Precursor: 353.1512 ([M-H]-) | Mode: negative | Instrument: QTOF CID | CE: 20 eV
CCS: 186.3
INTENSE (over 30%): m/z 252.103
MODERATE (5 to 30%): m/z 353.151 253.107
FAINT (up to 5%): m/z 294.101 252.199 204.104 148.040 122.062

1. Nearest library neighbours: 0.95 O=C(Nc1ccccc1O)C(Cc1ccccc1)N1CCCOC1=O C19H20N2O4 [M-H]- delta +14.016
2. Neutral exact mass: 354.1580
3. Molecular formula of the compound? C20H22N2O4
4. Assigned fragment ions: 252.103 C16H14NO2-; 148.040 C8H6NO2-
5. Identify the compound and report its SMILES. Cc1ccc(O)c(NC(=O)C(Cc2ccccc2)N2CCCOC2=O)c1
